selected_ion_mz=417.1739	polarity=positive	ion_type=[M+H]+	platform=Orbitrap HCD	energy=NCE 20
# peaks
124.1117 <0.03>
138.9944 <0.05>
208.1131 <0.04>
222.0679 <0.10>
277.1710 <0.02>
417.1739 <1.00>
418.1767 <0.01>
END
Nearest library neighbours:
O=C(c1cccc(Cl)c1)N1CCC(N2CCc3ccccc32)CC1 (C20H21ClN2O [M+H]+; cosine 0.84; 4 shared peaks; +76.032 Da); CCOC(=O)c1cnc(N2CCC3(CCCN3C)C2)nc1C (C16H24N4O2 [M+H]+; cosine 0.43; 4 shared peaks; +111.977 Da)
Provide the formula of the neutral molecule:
C23H26ClFN2O2
Label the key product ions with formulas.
222.0679 C12H13ClNO+; 208.1131 C12H15FNO+; 138.9944 C7H4ClO+; 124.1117 C8H14N+
Identify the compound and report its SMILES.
c1(F)ccccc1OC1CCN(C2CCN(C(=O)c3ccc(Cl)cc3)CC2)CC1
